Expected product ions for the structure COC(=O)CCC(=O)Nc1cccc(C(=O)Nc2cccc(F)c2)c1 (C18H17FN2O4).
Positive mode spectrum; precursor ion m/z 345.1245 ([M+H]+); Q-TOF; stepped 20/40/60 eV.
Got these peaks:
strong (>30%): 115.0394 [C5H7O3+] 132.0450 202.0509 231.0934 [C13H12FN2O+] 313.0987 [C17H14FN2O3+]
medium (5-30%): 104.0498 [C7H6N+] 120.0449 [C7H6NO+] 174.0559
CCS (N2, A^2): 188.8
